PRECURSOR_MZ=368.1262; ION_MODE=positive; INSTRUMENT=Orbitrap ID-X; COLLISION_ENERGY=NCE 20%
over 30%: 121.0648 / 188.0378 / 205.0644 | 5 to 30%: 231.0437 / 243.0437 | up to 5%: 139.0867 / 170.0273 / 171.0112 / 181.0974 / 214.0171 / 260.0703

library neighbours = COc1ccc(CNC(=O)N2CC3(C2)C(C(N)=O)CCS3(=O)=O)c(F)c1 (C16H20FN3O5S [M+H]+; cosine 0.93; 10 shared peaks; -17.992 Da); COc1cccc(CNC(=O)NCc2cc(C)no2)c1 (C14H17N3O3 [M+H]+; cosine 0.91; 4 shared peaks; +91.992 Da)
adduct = [M+H]+
formula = C16H21N3O5S
precursor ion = C16H22N3O5S+
diagnostic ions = 121.0648 = methoxybenzyl
groups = amide; sulfone; methoxy; urea; benzene ring
smiles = COc1ccc(CNC(=O)N2CC3(C2)C(C(N)=O)CCS3(=O)=O)cc1
